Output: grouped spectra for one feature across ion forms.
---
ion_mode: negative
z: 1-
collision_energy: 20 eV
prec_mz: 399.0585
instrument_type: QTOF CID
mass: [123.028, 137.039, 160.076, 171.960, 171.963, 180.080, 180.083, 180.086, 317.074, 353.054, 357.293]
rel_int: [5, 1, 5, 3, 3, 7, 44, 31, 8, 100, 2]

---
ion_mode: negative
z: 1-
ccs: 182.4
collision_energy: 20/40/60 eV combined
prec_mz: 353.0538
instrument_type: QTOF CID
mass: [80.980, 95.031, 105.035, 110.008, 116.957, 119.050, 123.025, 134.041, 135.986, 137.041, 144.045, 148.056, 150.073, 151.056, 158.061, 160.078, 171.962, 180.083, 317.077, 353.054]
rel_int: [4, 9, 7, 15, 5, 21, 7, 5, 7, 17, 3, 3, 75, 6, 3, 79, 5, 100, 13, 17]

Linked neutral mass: 354.0603 from 399.0585 as [M+HCOO]-, 354.0611 from 353.0538 as [M-H]-
MolecularFormula: C16H16ClFN2O2S
Top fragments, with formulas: from the [M+HCOO]- precursor, 353.054 C16H15ClFN2O2S-, 180.083 C10H11FNO-, 160.076 C10H10NO-
Suggested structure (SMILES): Clc1ccc(CNC(=O)N2CCOC(c3ccc(F)cc3)C2)s1
Which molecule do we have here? N-[(5-chlorothiophen-2-yl)methyl]-2-(4-fluorophenyl)morpholine-4-carboxamide
